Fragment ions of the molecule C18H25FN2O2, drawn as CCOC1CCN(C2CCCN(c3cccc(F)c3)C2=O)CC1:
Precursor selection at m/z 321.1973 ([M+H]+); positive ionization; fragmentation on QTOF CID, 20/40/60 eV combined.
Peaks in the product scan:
(136.113,10%),(162.073,7%),(164.088,51%),(182.155,11%),(193.114,5%),(221.110,14%),(275.157,37%),(321.198,100%)
CCS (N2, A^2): 179.6
